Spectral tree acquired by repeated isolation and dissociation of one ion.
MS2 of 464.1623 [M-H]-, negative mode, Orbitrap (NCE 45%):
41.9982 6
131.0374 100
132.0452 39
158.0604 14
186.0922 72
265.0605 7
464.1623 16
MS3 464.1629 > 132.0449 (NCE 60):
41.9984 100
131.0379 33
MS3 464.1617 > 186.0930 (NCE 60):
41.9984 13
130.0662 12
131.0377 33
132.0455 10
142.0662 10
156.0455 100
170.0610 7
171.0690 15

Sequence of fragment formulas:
C28H22N3O4- -(C20H16N2O3)-> C8H6NO-
C28H22N3O4- -(C16H10N2O3)-> C12H12NO-
1. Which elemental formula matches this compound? C28H23N3O4
2. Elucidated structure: O=C1Nc2ccccc2C1C1CCN(C(=O)c2cccc(N3C(=O)c4ccccc4C3=O)c2)CC1
